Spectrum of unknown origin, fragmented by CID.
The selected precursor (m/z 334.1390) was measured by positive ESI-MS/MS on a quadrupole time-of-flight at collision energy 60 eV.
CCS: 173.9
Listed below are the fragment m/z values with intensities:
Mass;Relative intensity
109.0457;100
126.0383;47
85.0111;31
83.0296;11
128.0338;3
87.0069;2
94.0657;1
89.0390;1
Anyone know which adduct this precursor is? [M+H]+. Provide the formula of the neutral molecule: C17H20FN3OS. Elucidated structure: Cc1nc(C(C)NC(=O)N(Cc2ccccc2F)C2CC2)cs1. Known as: 1-cyclopropyl-1-[(2-fluorophenyl)methyl]-3-[1-(2-methyl-1,3-thiazol-4-yl)ethyl]urea.
